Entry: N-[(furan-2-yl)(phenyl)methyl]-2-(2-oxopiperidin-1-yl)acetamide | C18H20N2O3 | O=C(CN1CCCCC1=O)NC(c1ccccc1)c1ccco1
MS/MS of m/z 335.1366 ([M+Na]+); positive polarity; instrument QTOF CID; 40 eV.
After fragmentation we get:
115.0547 (3)
128.0602 (4)
128.0644 (3)
129.0697 (18)
157.0645 (100)
162.0506 (2)
179.0793 (22)
